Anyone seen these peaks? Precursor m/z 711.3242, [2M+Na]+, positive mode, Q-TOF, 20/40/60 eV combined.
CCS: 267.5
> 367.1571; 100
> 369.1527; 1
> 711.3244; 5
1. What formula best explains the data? C18H24N4OS
2. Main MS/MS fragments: 367.1571 C18H24N4NaOS+
